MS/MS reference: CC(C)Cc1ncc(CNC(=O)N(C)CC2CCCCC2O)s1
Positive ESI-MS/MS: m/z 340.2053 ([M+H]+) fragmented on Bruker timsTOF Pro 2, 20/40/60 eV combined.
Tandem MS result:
88.0397 6
95.0862 16
98.0067 2
99.0143 3
112.0222 32
126.1287 14
142.0693 36
144.1392 25
152.1079 10
154.0203 21
154.0692 11
155.0277 11
169.1339 3
170.1180 9
181.1342 4
187.1446 2
197.0749 100
199.0715 6
322.1948 21
340.2054 43
Collision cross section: 189.0
